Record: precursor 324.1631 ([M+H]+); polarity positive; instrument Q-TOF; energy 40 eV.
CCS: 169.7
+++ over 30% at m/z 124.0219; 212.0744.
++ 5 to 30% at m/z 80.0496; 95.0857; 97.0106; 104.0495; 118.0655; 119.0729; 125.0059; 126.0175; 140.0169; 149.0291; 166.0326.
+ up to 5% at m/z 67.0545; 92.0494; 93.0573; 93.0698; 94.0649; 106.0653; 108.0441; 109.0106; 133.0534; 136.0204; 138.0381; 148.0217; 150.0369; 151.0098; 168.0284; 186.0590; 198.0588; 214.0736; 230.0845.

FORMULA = C17H25NO3S
SMILES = CCS(=O)(=O)c1ccccc1N1CCOCC2(CCCC2)C1
